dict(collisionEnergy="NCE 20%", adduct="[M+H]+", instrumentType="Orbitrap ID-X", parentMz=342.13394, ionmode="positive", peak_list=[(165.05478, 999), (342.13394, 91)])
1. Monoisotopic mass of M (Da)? 341.1263
2. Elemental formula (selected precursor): C19H20NO5+
3. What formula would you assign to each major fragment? 165.05478 C9H9O3+
4. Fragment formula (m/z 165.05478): C9H9O3+
5. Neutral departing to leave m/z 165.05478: C10H11NO2
6. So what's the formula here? C19H19NO5
7. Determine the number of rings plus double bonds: 11
8. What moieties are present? carboxylic acid, amide, methoxy, benzene ring
9. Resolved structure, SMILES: c1(C(=O)O)cccc2c1CCN(C(=O)c1cc(OC)ccc1OC)C2
10. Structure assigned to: 2-(2,5-dimethoxybenzoyl)-1,2,3,4-tetrahydroisoquinoline-5-carboxylic acid
